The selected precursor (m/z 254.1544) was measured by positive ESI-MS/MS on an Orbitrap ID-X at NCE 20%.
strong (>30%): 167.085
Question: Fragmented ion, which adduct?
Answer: [M+H]+
Question: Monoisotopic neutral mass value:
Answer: 253.1467
Question: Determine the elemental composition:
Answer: C17H19NO
Question: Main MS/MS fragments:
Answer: 167.085 C13H11+
Question: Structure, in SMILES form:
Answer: CC1C(O)CN1C(c1ccccc1)c1ccccc1
Question: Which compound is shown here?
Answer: (2s,3r)-1-(diphenylmethyl)-2-methylazetidin-3-ol
